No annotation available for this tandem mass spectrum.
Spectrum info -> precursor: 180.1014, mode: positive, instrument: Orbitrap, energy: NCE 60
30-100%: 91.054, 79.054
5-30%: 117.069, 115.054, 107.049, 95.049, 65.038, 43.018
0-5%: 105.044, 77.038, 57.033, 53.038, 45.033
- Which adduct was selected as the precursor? [M+H]+
- Which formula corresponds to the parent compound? C10H13NO2
- Top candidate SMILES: CCC(N)(C(=O)O)c1ccccc1
- Name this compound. 2-amino-2-phenylbutanoic acid
